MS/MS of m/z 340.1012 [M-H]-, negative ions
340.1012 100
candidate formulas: C19H19NO3S (-0.3 ppm), C9H17F2N7O3S (+0.9 ppm), C12H22ClFN3O3P (+3.9 ppm); 33 CHNOPSFCl formulas within 5 ppm
formula: C19H19NO3S
instrument: Orbitrap ID-X
collision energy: 20% (normalized)
